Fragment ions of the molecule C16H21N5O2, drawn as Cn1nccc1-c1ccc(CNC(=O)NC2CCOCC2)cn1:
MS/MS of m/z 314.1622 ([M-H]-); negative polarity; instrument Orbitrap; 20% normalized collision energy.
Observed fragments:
314.1612/100(C16H20N5O2-) 187.0980/94(C10H11N4-) 158.0715/31(C9H8N3-) 213.0767/19(C11H9N4O-)
